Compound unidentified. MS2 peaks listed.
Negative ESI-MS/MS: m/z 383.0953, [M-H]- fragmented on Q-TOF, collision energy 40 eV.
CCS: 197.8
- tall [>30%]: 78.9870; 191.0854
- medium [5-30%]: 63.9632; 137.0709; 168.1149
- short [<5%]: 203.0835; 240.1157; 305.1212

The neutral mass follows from [M-H]- as 383.0953 + 1.0073 = 384.1026 Da.
Of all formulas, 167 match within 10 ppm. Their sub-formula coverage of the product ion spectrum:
C11H18F2N6O5S -0.4 ppm, 100%
C16H21ClN4O3S +0.7 ppm, 100%
C15H21N4O4PS +1.2 ppm, 100%
Fragments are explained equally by C16H21ClN4O3S and C11H18F2N6O5S; identified formula C16H21ClN4O3S (+0.7 ppm, RDBE 8).
Consistent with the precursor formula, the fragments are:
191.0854 C7H15N2O2S-, loss of C9H5ClN2O
168.1149 C8H14N3O-, loss of C8H6ClNO2S
137.0709 C7H9N2O-, loss of C9H11ClN2O2S
78.9870 CH3O2S-, loss of C15H17ClN4O
63.9632 O2S-, loss of C16H20ClN4O
Fragment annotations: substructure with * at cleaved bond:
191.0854 *N1CCCCC1CNS(C)(=O)=O
168.1149 *c1noc(CN2CCCCC2*)n1
78.9870 *S(C)(=O)=O
The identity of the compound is CS(=O)(=O)NCC1CCCCN1Cc1nc(-c2cccc(Cl)c2)no1, formula C16H21ClN4O3S.
